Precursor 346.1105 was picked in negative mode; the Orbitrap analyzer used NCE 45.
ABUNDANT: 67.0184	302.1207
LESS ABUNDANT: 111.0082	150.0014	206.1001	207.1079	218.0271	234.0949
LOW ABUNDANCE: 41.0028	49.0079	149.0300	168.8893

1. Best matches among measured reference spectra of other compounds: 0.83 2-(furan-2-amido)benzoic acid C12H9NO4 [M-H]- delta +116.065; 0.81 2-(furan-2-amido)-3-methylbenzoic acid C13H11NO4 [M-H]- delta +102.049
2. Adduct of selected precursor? [M-H]-
3. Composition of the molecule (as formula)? C18H21NO4S
4. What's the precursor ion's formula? C18H20NO4S-
5. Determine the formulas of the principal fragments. 302.1207 C17H20NO2S-; 218.0271 C11H8NO2S-; 67.0184 C4H3O-
6. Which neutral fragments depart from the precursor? CO2 (carbon dioxide) to 302.1207
7. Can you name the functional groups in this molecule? carboxylic acid, amide, furan, thiophene
8. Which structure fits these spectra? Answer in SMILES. C1CC(C(C)(C)C)Cc2sc(NC(=O)c3ccco3)c(C(=O)O)c21
9. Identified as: CaCCinh-A01
